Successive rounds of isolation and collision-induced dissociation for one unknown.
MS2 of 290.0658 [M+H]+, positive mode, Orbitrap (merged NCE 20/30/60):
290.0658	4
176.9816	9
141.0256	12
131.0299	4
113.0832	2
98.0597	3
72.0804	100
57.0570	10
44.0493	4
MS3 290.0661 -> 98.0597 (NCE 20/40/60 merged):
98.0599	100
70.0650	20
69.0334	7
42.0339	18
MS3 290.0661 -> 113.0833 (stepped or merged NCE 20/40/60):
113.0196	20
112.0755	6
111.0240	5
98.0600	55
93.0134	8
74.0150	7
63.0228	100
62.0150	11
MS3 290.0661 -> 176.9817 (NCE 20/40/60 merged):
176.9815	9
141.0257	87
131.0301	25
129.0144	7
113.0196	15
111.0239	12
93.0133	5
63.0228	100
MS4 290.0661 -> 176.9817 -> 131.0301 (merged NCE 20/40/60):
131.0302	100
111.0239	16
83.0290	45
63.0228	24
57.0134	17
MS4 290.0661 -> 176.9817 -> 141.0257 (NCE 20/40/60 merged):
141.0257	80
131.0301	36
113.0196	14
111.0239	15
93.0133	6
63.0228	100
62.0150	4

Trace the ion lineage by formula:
C12H14F2NO3S+ -(C7H6F2O2S)-> C5H8NO+
C12H14F2NO3S+ -(C6H3F2O2S)-> C6H11NO+
C12H14F2NO3S+ -(C6H11NO)-> C6H3F2O2S+
{"formula": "C12H13F2NO3S", "smiles": "CN(C(=O)CS(=O)(=O)c1cc(F)ccc1F)C1CC1"}
